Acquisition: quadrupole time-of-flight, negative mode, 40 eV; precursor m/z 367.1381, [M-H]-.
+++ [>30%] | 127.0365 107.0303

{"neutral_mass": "368.1449", "formula": "C20H18F2N4O", "precursor_ion": "C20H17F2N4O-", "fragments": "127.0365 C7H5F2-; 107.0303 C7H4F-", "smiles": "Cc1cc(F)c(C(=O)Nc2ccc(-c3nnc4n3CCCC4)cc2)c(F)c1"}
